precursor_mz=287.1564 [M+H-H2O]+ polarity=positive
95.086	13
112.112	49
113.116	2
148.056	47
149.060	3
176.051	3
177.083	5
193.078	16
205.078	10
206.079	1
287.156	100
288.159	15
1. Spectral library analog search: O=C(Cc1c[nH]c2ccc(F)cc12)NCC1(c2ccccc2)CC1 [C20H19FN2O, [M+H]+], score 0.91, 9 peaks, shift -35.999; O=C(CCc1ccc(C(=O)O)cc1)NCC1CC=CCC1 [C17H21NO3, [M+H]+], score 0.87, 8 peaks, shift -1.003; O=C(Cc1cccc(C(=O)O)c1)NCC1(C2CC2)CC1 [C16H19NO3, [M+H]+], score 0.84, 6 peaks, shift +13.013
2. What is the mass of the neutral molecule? 304.1587
3. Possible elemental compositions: C7H22F2N8OS (-2.8 ppm), C17H21FN2O2 (+3.2 ppm), C14H25ClF4 (+5.3 ppm), C12H21F5N2O (+7.5 ppm); 26 CHNOPSFCl formulas within 10 ppm
4. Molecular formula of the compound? C17H21FN2O2
5. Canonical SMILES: O=C(Cc1c[nH]c2ccc(F)cc12)NCC1(O)CCCCC1
6. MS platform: Bruker timsTOF Pro 2
7. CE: 20 eV
8. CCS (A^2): 171.8
